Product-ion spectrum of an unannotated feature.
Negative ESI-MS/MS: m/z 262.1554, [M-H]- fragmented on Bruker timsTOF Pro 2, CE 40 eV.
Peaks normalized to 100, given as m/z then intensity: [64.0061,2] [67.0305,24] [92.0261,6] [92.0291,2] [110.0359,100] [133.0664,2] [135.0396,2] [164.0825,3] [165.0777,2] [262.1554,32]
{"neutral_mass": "263.1634", "precursor_ion": "C14H20N3O2-", "fragments": "110.0359 C4H4N3O-, 92.0261 C4H2N3-, 67.0305 C3H3N2-", "formula": "C14H21N3O2", "rdbe": "6", "groups": "amide, pyrazole", "smiles": "O=C(NCC1CCC2(CCCCC2)O1)c1cc[nH]n1"}
